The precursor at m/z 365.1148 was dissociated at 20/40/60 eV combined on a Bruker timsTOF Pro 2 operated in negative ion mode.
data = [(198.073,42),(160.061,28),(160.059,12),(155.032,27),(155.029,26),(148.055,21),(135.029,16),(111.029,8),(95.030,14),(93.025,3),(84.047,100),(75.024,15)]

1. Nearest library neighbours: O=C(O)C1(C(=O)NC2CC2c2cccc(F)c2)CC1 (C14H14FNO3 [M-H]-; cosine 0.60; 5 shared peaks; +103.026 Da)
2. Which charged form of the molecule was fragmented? [M-H]-
3. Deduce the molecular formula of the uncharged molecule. C18H20F2N2O2S
4. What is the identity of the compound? 2-(2,4-difluorophenyl)-N-[(5-ethylthiophen-2-yl)methyl]morpholine-4-carboxamide
5. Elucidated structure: O1CCN(C(=O)NCc2ccc(CC)s2)CC1c1ccc(F)cc1F
